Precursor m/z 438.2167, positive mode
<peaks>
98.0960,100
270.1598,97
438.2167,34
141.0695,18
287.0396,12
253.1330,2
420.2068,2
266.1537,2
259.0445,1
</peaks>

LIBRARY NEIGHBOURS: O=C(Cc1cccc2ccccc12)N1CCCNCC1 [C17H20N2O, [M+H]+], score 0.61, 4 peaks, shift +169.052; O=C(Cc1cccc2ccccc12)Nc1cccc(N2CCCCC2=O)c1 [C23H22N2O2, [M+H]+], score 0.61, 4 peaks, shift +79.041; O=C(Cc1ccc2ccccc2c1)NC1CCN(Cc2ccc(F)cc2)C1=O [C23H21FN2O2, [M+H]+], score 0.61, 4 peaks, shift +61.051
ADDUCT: [M+H]+
CANDIDATE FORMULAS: C14H30F3N5O7 (-0.7 ppm), C28H27N3O2 (-2.1 ppm), C15H31F4N5O3S (+2.4 ppm); 62 CHNOPSFCl formulas within 5 ppm
FORMULA: C28H27N3O2
FRAGMENTS: 270.1598 C16H20N3O+; 141.0695 C11H9+; 98.0960 C6H12N+
RDBE: 17
GROUPS: amide, benzene ring, piperidine
SMILES: O=C(Cc1cccc2ccccc12)N1CCC(Cn2nc(-c3ccccc3)ccc2=O)CC1
INSTRUMENT: Orbitrap ID-X
COLLISION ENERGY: NCE 30%
